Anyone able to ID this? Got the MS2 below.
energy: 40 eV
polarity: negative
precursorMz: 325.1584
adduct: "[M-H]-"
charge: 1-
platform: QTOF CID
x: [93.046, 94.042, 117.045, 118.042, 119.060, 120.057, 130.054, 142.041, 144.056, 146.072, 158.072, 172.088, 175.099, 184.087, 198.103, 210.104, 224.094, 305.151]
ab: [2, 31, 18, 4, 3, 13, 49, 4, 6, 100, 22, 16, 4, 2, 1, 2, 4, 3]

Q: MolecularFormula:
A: C17H19FN6
Q: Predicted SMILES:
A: FC1CC(CNCc2cccc3cn[nH]c23)N(c2cccnn2)C1
